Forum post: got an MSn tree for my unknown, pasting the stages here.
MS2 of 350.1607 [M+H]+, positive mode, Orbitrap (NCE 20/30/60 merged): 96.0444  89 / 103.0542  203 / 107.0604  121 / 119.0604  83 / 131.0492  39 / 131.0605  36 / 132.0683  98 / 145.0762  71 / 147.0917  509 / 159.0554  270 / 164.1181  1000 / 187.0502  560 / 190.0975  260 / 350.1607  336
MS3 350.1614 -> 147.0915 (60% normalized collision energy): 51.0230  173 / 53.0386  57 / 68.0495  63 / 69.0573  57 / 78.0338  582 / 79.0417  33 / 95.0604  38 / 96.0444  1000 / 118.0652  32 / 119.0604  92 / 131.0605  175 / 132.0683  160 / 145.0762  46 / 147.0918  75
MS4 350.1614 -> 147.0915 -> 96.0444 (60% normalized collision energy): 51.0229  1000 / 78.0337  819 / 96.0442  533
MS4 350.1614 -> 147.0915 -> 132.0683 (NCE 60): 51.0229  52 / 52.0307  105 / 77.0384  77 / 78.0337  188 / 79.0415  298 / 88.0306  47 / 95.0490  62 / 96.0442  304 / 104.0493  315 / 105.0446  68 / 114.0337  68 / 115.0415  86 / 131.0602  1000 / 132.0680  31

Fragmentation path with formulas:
C19H20N5O2+ -(C10H9N3O2)-> C9H11N2+ -(CH3)-> C8H8N2+
Q: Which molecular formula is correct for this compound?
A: C19H19N5O2
Q: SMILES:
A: O=C(Cc1n[nH]c(=O)c2ccccc12)NC1CCN(c2ccccn2)C1
